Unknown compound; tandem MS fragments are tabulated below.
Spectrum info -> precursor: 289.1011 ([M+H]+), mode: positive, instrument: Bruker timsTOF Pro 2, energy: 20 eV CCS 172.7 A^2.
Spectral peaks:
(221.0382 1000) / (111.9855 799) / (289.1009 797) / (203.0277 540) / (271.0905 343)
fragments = 271.0905 C15H15N2OS+; 221.0382 C10H9N2O2S+; 203.0277 C10H7N2OS+; 111.9855 C4H2NOS+
neutral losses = H2O (water) to 271.0905
formula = C15H16N2O2S
rdbe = 9
groups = amide, benzene ring, thiazole
name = N-[4-(cyclopentyloxy)phenyl]-1,3-thiazole-4-carboxamide
smiles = c1cc(NC(=O)c2cscn2)ccc1OC1CCCC1
